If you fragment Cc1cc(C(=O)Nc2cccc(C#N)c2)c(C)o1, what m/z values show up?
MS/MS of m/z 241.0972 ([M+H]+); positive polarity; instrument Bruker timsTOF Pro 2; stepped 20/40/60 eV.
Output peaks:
above 30% of base peak: 123.044. 5-30%: 81.034 97.065 241.098. below 5%: 90.034 102.034 117.045 145.040.
Collision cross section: 160.0
